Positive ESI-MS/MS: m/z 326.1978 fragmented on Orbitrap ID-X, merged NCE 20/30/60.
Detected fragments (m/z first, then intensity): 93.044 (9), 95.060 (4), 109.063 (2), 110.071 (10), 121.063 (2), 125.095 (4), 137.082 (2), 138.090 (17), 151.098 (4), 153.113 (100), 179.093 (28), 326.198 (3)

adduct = [M+H]+
formula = C18H23N5O
smiles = Cc1cc(NC(=O)NC2Cc3ccccc3C2C)c(N(C)C)nn1
name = rac-1-[3-(dimethylamino)-6-methylpyridazin-4-yl]-3-[(1R,2S)-1-methyl-2,3-dihydro-1H-inden-2-yl]urea
